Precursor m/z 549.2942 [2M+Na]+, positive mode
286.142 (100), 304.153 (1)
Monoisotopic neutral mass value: 263.1521
Candidate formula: C15H21NO3
Determine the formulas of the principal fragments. 286.142 C15H21NNaO3+
MS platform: Bruker timsTOF Pro 2
Which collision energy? 20 eV
CCS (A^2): 243.7
